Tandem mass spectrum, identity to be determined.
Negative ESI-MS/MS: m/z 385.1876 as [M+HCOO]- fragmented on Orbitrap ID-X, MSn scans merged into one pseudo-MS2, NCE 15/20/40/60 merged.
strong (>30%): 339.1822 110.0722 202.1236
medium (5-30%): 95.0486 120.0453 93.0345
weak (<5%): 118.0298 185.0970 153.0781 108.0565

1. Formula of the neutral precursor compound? C19H24N4O2
2. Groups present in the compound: urea; benzene ring; pyrazole
3. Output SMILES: Cc1cc(NC(=O)NC2CC3(CCCC3)Oc3ccccc32)n(C)n1
